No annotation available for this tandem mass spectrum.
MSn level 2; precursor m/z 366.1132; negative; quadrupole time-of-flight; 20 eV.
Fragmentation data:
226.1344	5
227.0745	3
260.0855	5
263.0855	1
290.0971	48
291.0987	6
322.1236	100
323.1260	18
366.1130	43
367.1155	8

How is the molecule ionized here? [M-H]-
Calc. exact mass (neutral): 367.1202
What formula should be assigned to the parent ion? C16H20N3O5S-
Write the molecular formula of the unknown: C16H21N3O5S
Can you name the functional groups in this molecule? carboxylic acid, methoxy, sulfonamide, benzene ring, pyrazole
Report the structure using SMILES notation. COc1ccc(C(C)(C)C)cc1S(=O)(=O)Nc1cnn(C)c1C(=O)O
